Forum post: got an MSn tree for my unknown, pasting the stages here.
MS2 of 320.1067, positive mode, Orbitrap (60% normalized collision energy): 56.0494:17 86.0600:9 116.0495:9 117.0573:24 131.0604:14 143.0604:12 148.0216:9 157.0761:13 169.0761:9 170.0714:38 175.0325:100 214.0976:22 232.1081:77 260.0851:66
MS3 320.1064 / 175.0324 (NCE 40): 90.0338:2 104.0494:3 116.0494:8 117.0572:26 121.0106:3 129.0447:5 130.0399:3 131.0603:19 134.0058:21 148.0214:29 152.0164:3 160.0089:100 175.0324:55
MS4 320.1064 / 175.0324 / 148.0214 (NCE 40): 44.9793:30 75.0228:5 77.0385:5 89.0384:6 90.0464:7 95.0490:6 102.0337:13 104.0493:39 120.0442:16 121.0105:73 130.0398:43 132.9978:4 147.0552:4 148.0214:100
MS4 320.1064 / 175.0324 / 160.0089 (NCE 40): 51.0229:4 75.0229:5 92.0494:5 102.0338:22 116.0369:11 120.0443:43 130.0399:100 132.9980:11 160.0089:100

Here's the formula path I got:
C15H18N3O3S+, minus C6H11NO3 gives C9H7N2S+, minus CHN gives C8H6NS+
C15H18N3O3S+, minus C6H11NO3 gives C9H7N2S+, minus CH3 gives C8H4N2S+
{"adduct": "[M+H]+", "formula": "C15H17N3O3S", "smiles": "COC(=O)CSc1nc(N2CCOCC2)c2ccccc2n1"}
